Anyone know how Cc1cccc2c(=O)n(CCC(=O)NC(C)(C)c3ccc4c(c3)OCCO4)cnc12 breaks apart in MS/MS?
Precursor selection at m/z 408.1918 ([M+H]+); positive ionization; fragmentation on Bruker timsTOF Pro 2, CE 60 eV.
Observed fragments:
mz,intensity,formula
149.0607,999,C9H9O2+
177.0917,917,C11H13O2+
161.0720,684,C9H9N2O+
137.0607,188,C8H9O2+
136.0529,140,
105.0708,85,C8H9+
215.0823,62,C12H11N2O2+
121.0658,54,C8H9O+
